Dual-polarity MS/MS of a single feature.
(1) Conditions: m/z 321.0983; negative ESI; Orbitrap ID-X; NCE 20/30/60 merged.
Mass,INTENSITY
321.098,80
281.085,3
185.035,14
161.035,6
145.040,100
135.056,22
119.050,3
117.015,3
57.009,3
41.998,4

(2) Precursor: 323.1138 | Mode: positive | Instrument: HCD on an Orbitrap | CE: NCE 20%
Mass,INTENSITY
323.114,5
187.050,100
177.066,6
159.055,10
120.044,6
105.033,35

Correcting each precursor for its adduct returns 322.1056 from 321.0983 as [M-H]-, 322.1065 from 323.1138 as [M+H]+.
{"formula": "C17H14N4O3", "fragments": "from the [M+H]+ precursor, 187.050 C10H7N2O2+; 177.066 C9H9N2O2+; 159.055 C9H7N2O+; 120.044 C7H6NO+; 105.033 C7H5O+", "smiles": "O=C(Cn1cnc2ccccc2c1=O)NNC(=O)c1ccccc1"}
